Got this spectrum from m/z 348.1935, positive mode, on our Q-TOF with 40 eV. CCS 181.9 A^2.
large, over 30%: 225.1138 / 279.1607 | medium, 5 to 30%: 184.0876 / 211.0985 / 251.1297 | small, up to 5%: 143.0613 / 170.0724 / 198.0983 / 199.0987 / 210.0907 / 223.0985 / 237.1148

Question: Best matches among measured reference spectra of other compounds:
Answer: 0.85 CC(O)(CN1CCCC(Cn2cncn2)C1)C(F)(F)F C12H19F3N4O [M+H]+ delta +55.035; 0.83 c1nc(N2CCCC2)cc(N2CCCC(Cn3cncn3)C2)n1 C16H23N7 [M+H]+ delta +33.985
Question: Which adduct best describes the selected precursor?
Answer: [M+H]+
Question: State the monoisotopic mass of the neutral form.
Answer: 347.1858
Question: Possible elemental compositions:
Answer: C19H21N7 (+1.1 ppm), C10H27ClFN7O3 (+4.1 ppm), C15H26F5NO2 (-6.2 ppm), C12H26N7O3P (+7.9 ppm); 36 CHNOPSFCl formulas within 10 ppm
Question: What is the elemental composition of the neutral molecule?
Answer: C19H21N7
Question: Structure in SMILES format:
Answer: Cc1cc2nc(N3CCCC(Cn4cncn4)C3)c3ccccc3n2n1
